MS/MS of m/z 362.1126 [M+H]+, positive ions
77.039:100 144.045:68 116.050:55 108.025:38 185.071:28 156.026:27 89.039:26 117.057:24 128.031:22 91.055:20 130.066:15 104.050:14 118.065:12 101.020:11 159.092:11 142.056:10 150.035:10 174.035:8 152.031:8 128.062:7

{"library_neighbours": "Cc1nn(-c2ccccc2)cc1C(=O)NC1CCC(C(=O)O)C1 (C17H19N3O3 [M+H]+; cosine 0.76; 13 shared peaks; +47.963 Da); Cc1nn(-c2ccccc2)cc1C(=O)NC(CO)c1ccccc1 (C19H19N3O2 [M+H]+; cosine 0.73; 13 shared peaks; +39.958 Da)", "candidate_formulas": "C13H26ClFNO3PS (+2.7 ppm), C18H14F3N3O2 (+4.2 ppm), C9H17F6N3O5 (-5.3 ppm), C17H25Cl2NOS (+5.4 ppm); 100 CHNOPSFCl formulas within 10 ppm", "formula": "C18H14F3N3O2", "rdbe": "12", "smiles": "Cc1nn(-c2ccccc2)cc1C(=O)Nc1ccc(F)cc1OC(F)F", "name": "N-[2-(difluoromethoxy)-4-fluorophenyl]-3-methyl-1-phenyl-1H-pyrazole-4-carboxamide", "instrument": "Bruker timsTOF Pro 2", "collision_energy": "60 eV"}
